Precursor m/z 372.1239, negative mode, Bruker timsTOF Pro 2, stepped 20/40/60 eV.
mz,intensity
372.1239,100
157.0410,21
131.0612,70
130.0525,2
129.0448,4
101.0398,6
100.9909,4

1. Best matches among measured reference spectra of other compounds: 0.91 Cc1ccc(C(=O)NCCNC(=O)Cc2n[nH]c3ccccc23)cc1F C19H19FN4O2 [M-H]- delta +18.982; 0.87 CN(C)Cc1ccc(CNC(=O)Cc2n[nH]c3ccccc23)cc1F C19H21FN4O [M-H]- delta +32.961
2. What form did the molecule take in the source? [M-H]-
3. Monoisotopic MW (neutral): 373.1306
4. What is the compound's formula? C18H20ClN5O2
5. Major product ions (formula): 157.0410 C9H5N2O-; 131.0612 C8H7N2-; 129.0448 C8H5N2-; 100.9909 C3H2ClN2-
6. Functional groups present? amide; alcohol; benzene ring; pyrazole; aryl chloride
7. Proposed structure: O=C(Cc1n[nH]c2ccccc12)NC1CC(Cn2cc(Cl)cn2)CC1O
